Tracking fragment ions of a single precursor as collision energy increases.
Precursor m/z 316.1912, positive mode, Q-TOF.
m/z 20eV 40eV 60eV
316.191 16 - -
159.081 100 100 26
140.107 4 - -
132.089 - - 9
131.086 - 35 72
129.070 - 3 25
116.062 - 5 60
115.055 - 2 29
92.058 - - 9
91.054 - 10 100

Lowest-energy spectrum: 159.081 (C11H11O+) on top. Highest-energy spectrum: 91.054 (C7H7+) on top.
Which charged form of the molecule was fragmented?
[M+H]+
Assign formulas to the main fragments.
159.081 C11H11O+, 131.086 C10H11+, 129.070 C10H9+, 116.062 C9H8+, 115.055 C9H7+, 91.054 C7H7+
What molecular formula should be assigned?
C19H25NO3
Translate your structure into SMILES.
Cc1ccc(C(=O)NC2CC(O)C23CCOCC3)c2c1CCC2
